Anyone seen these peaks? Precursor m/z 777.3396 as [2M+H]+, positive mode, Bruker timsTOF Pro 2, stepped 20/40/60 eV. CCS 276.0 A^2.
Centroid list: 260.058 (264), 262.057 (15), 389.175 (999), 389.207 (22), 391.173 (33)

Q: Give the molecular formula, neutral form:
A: C20H25ClN4O2
Q: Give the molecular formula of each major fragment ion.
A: 260.058 C13H11ClN3O+
Q: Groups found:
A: amide, alcohol, aniline nitrogen, benzene ring, pyrrolidine, pyrimidine, aryl chloride
Q: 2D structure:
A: Cc1cc(C)nc(Nc2ccc(Cl)c(C(=O)N3CCC(CCCO)C3)c2)n1
